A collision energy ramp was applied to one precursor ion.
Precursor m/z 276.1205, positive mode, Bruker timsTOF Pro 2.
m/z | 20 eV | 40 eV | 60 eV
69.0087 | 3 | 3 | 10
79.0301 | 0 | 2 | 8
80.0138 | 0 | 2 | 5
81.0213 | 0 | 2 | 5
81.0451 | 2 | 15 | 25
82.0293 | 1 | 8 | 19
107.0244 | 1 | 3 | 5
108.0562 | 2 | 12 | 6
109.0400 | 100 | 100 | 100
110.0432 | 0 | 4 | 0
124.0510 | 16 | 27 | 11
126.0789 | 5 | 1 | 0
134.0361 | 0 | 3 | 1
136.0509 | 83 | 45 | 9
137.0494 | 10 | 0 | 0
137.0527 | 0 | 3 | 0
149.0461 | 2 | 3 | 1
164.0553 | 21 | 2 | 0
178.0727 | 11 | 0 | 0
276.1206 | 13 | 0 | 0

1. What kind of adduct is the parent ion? [M+H]+
2. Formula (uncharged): C11H13N7O2
3. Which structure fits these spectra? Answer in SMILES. CC(C)c1noc(Cn2nnc3c(cnn3C)c2=O)n1
